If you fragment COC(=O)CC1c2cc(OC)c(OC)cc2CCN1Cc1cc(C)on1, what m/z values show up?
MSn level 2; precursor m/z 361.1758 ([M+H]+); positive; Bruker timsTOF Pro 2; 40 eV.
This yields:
287.1397 = 100 C16H19N2O3+; 205.1106 = 33 C12H15NO2+;
190.0869 = 17 C11H12NO2+; 271.1086 = 12 C15H15N2O3+;
96.0445 = 11 C5H6NO+; 192.1023 = 9 C11H14NO2+;
272.1153 = 8 C15H16N2O3+; 189.0916 = 8 C12H13O2+
